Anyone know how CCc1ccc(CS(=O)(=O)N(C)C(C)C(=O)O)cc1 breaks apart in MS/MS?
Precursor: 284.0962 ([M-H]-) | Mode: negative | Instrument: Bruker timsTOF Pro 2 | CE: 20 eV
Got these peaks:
# major (above 30% of base peak)
102.057 [C4H8NO2-]
# moderate (5-30%)
284.097 [C13H18NO4S-]	183.049 [C9H11O2S-]	212.075 [C10H14NO2S-]
# minor (below 5%)
63.964 [O2S-]	79.958 [O3S-]	163.077
